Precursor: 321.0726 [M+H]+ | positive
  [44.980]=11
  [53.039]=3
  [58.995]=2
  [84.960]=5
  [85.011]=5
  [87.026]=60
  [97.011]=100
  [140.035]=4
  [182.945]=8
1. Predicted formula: C15H16N2O2S2
2. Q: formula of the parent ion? C15H17N2O2S2+
3. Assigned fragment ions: 97.011 C5H5S+, 87.026 C4H7S+, 85.011 C4H5S+, 53.039 C4H5+, 44.980 CHS+
4. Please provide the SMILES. C1(Oc2ncccc2C(=O)NCc2cccs2)CCSC1
5. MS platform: Orbitrap ID-X
6. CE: NCE 60%
